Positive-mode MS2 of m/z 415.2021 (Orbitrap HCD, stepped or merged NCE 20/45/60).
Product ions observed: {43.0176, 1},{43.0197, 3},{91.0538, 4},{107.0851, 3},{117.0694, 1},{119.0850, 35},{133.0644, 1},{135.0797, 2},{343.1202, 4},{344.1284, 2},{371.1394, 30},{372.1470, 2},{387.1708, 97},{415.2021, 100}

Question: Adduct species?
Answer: [M]+
Question: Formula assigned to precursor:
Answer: C26H27N2O3+
Question: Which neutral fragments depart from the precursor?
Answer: C2H4 (ethylene) to 387.1708
Question: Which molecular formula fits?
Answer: C26H27N2O3+
Question: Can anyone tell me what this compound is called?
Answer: tetramethylrhodamine ethyl ester(1+)
Question: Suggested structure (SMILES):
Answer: CCOC(=O)c1ccccc1-c1c2ccc(=[N+](C)C)cc-2oc2cc(N(C)C)ccc12
